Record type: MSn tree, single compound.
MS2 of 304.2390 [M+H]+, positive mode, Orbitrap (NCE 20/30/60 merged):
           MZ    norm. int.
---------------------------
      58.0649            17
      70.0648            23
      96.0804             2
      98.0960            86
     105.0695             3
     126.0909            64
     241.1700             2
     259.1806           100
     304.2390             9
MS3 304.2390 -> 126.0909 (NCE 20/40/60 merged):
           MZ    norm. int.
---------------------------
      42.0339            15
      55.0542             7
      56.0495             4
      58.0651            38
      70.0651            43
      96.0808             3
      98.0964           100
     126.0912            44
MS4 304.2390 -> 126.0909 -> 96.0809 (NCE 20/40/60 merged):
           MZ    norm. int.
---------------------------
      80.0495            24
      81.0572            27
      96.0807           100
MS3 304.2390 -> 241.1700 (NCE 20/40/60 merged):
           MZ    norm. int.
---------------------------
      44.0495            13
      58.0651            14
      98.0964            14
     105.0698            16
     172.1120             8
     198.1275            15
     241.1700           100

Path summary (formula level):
C18H30N3O+ -(C11H18N2)-> C7H12NO+ -(CH2O)-> C6H10N+
C18H30N3O+ -(C2H9NO)-> C16H21N2+
formula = C18H29N3O
smiles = Cc1ccc(C(CNC(=O)C2CCCN(C)C2)N(C)C)cc1
